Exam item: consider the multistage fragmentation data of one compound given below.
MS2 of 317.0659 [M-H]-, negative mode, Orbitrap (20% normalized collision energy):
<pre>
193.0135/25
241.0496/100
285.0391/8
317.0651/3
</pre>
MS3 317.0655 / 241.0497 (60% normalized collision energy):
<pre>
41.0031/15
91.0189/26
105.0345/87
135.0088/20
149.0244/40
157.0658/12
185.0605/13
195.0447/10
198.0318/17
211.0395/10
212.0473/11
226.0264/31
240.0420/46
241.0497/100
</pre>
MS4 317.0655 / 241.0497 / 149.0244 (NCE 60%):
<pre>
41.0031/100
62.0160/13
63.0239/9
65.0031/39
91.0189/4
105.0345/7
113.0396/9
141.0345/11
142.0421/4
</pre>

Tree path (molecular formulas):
C16H13O7-, minus C2H4O3 gives C14H9O4-, minus C6H4O gives C8H5O3-
Formula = C16H14O7
Class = Benzene and substituted derivatives / Benzophenones
Smiles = c1c(O)cc(O)c(C(=O)c2c(O)cc(C)cc2O)c1C(=O)OC
Name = methyl 2-(2,6-dihydroxy-4-methylbenzoyl)-3,5-dihydroxybenzoate
